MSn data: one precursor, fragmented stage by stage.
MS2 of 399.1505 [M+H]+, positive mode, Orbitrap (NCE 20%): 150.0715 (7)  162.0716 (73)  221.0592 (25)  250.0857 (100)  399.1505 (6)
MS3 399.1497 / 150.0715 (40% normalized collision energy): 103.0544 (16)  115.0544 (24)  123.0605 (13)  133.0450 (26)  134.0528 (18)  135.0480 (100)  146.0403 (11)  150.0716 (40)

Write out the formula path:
C20H20F5N2O+, minus C11H11F4NO gives C9H9FN+
Question: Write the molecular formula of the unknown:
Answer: C20H19F5N2O
Question: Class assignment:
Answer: Tryptamines and derivatives
Question: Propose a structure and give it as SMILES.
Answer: Fc1ccc2c(CCNCc3cccc(OCC(F)(F)C(F)F)c3)c[nH]c2c1
Question: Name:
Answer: Idalopirdine
